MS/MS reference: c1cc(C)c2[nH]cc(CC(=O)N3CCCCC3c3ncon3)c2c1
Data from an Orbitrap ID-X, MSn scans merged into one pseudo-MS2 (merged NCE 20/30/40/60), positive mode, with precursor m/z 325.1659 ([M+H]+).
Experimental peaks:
325.1658:74 255.1493:35 154.0974:924 144.0807:999 143.0729:138 142.0651:57 129.0572:32 115.0542:164 102.0464:26 91.0542:211 89.0385:36 84.0806:673 65.0385:41 63.0229:23 56.0494:139 55.0542:20
